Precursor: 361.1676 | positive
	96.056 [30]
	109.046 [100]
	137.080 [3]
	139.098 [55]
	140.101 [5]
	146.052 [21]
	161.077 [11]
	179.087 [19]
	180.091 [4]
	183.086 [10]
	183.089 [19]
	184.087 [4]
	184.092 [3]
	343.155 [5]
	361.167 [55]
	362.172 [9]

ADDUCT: [M+H]+
FORMULA: C18H21FN4O3
DIAGNOSTIC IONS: 109.046 = fluorobenzyl
NAME: 7-[4-(3-fluorophenyl)-3-methylbutanoyl]-3-methyl-5H,6H,7H,8H-[1,2,4]triazolo[4,3-a]pyrazine-6-carboxylic acid
SMILES: Cc1nnc2n1CC(C(=O)O)N(C(=O)CC(C)Cc1cccc(F)c1)C2
INSTRUMENT: Bruker timsTOF Pro 2
COLLISION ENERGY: stepped 20/40/60 eV
CCS: 175.6
